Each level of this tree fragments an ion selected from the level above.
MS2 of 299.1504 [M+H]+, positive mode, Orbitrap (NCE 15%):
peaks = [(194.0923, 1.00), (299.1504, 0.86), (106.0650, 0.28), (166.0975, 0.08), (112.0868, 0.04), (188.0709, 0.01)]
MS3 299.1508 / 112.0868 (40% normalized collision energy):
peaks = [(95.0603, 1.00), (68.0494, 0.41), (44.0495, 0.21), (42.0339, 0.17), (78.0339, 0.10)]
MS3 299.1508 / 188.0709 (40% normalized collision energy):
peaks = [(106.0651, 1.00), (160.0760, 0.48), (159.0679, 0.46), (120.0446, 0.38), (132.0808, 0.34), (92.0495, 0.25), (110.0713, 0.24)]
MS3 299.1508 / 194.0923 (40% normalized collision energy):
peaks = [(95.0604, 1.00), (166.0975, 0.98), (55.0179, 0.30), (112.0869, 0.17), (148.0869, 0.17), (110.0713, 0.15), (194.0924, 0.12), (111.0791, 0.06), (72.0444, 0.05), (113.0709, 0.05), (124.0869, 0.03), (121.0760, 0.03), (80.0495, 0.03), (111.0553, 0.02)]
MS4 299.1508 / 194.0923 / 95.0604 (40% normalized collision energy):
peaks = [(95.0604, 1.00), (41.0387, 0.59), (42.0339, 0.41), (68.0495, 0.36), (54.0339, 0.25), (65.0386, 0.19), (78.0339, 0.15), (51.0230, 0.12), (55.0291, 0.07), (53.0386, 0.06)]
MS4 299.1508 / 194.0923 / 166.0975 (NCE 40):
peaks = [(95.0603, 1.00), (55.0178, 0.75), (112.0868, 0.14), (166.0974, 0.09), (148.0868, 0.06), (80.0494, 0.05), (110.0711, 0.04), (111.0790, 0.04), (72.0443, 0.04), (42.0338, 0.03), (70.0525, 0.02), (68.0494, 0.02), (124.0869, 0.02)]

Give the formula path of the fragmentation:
C16H19N4O2+, minus C11H9NO2 gives C5H10N3+
C16H19N4O2+, minus C5H9N3 gives C11H10NO2+
C16H19N4O2+, minus C7H7N gives C9H12N3O2+, minus C4H5NO2 gives C5H7N2+
C16H19N4O2+, minus C7H7N gives C9H12N3O2+, minus CO gives C8H12N3O+
Formula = C16H18N4O2
Smiles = c1ccc(N2CC(C(=O)Nc3c(C)n[nH]c3C)CC2=O)cc1
